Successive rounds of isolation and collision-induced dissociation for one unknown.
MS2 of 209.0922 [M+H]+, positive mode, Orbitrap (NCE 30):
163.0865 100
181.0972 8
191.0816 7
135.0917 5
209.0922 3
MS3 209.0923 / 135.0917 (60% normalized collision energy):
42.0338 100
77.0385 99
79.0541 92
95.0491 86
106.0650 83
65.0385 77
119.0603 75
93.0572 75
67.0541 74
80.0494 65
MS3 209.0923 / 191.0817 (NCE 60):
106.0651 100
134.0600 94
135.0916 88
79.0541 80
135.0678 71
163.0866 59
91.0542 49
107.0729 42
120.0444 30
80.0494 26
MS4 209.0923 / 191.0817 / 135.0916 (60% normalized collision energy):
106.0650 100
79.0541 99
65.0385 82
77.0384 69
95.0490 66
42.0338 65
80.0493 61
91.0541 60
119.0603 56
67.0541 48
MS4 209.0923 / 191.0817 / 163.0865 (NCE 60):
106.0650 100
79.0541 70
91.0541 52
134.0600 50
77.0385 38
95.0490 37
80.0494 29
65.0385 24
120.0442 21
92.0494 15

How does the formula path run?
C10H13N2O3+, minus C2H2O3 gives C8H11N2+
C10H13N2O3+, minus H2O gives C10H11N2O2+, minus C2O2 gives C8H11N2+
C10H13N2O3+, minus H2O gives C10H11N2O2+, minus CO gives C9H11N2O+
{"formula": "C10H12N2O3", "smiles": "O=C(O)Cn1ncc2c(c1=O)CCCC2"}
